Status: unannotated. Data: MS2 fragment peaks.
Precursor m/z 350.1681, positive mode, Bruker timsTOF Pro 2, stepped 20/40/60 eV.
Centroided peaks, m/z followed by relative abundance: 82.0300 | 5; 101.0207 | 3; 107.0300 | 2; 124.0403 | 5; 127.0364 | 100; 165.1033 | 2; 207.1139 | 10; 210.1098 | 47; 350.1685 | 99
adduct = [M+H]+
formula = C18H21F2N3O2
name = N-{1-[(2,6-difluorophenyl)methyl]piperidin-3-yl}-3,5-dimethyl-1,2-oxazole-4-carboxamide
smiles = Cc1noc(C)c1C(=O)NC1CCCN(Cc2c(F)cccc2F)C1
